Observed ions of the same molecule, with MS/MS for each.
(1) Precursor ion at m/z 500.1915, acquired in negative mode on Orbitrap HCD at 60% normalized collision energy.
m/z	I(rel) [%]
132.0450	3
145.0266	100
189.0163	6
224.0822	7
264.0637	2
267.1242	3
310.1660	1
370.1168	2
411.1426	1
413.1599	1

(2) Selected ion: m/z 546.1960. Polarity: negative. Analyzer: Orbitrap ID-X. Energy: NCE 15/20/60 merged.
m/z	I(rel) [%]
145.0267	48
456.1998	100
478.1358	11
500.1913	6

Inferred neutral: 501.1988 from 500.1915 as [M-H]-; 501.1978 from 546.1960 as [M+HCOO]-
FORMULA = C25H26F3N5O3
FRAGMENTS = from the [M-H]- precursor, 145.0266 C7H4F3-
SMILES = CN(C)c1nc(Cc2ccc(NC(=O)c3ccc(C(F)(F)F)cc3)cc2)nc(N(C)C)c1CC(=O)O
